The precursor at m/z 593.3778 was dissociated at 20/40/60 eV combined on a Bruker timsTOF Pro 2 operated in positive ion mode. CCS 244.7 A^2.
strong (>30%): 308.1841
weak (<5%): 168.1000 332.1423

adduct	[2M+Na]+
formula	C15H27NO4
fragments	308.1841 C15H27NNaO4+
groups	amide; alcohol; methoxy; pyrrolidine
smiles	COCC1CC(OC)CN1C(=O)CC1(O)CCCCC1
